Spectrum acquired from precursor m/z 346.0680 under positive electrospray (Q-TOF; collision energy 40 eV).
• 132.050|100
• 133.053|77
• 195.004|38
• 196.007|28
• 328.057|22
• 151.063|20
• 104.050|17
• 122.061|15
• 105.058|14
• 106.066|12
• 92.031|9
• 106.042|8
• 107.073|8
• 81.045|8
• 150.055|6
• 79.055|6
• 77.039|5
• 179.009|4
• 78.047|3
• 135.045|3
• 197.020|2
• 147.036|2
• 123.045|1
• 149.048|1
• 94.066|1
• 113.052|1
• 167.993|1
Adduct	[M+H]+
Formula	C13H13F2N3O4S
Fragments	328.057 C13H12F2N3O3S+, 195.004 C5H5F2N2O2S+, 133.053 C8H7NO+, 107.073 C7H9N+, 105.058 C7H7N+
Neutral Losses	H2O (water) to 328.057
Smiles	c1(C(=O)O)ccc(NS(=O)(=O)c2cnn(CC(F)F)c2)cc1C
Name	4-[1-(2,2-difluoroethyl)-1H-pyrazole-4-sulfonamido]-2-methylbenzoic acid
